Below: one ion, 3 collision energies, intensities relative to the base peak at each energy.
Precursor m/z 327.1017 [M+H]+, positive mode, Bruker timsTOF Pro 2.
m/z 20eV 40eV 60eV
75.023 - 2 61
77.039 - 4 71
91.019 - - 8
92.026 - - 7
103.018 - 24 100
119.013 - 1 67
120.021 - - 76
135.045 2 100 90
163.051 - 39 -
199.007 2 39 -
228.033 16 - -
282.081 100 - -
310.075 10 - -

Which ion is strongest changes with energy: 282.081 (C13H16NO4S+) at the low end, 103.018 (C7H3O+) at the high end.
Fragments	282.081 C13H16NO4S+; 228.033 C9H10NO4S+; 199.007 C8H7O4S+; 135.045 C8H7O2+; 120.021 C7H4O2+; 119.013 C7H3O2+; 103.018 C7H3O+; 77.039 C6H5+
Formula	C14H18N2O5S
Smiles	COC(=O)c1ccc(S(=O)(=O)N2CCCC(C(N)=O)C2)cc1
